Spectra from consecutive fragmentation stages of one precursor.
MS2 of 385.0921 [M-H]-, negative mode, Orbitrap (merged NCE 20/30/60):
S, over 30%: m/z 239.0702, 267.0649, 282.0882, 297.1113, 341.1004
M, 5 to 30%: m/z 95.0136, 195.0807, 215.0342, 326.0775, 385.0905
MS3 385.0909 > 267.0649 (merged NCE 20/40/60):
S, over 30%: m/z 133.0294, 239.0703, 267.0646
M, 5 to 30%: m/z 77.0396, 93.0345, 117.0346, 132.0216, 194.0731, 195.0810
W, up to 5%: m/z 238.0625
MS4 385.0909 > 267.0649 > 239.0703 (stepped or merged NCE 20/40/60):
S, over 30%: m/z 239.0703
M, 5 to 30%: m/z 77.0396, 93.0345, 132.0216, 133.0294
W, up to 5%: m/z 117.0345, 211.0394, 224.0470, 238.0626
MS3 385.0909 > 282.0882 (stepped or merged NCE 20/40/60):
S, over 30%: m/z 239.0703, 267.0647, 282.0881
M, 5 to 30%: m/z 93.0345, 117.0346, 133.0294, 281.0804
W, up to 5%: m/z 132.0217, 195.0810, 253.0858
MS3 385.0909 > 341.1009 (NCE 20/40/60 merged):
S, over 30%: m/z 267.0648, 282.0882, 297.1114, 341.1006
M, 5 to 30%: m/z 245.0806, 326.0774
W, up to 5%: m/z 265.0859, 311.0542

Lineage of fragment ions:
C20H17O8- -(C4H6O4)-> C16H11O4- -(CO)-> C15H11O3-
C20H17O8- -(C3H3O4)-> C17H14O4-
C20H17O8- -(CO2)-> C19H17O6-
FORMULA	C20H18O8
SMILES	COc1cc(C2=CC(=O)OC2CC(=O)O)c(OC)c(O)c1-c1ccc(O)cc1
